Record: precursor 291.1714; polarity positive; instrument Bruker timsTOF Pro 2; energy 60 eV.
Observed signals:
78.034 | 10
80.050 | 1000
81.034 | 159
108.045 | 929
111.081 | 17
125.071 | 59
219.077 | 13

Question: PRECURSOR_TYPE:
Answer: [M+H]+
Question: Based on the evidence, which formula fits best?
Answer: C16H22N2O3
Question: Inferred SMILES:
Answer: CCOc1cccc(CN2C(=O)CC(CC)(CC)C2=O)n1
